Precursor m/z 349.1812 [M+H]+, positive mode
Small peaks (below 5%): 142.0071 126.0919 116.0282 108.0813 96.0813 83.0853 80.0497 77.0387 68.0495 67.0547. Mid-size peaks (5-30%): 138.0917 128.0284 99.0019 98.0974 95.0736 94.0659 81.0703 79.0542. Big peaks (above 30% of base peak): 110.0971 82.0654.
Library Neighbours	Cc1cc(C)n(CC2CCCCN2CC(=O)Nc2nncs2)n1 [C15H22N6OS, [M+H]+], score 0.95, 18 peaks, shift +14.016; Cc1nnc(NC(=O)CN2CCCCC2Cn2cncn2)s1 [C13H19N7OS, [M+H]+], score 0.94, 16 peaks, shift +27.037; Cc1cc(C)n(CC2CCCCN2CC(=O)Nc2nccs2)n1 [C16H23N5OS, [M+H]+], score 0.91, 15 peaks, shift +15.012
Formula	C16H24N6OS
Fragments	138.0917 C8H12NO+; 128.0284 C4H6N3S+; 110.0971 C7H12N+; 99.0019 C3H3N2S+; 98.0974 C6H12N+; 95.0736 C6H9N+; 82.0654 C5H8N+; 81.0703 C6H9+
Smiles	Cc1cc(C)n(CC2CCCCN2CC(=O)Nc2nnc(C)s2)n1
Instrument	Bruker timsTOF Pro 2
Collision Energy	60 eV
Ccs	183.6
